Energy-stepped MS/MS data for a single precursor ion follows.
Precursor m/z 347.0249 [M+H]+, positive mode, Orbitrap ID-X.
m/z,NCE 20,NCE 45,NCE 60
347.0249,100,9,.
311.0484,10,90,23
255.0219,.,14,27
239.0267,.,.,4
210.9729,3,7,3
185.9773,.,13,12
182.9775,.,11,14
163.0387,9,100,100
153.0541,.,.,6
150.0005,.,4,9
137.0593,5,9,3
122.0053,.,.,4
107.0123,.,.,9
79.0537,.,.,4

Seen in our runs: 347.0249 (C16H12ClN2O3S+) tops the low-energy scan, 163.0387 (C9H7O3+) tops the high-energy scan.
FRAGMENTS: 311.0484 C16H11N2O3S+; 255.0219 C13H7N2O2S+; 182.9775 C7H4ClN2S+; 163.0387 C9H7O3+
FORMULA: C16H11ClN2O3S
SMILES: c1(Cl)ccc(NC(=O)c2ccc3c(c2)OCCO3)c2scnc12
